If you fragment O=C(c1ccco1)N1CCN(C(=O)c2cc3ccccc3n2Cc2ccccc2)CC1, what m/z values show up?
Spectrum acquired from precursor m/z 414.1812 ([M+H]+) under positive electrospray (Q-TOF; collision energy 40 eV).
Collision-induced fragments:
```
91.0547/39%
95.0132/80%
139.0506/4%
144.0452/4%
206.0967/5%
216.0814/18%
233.0837/7%
234.0920/100%
```
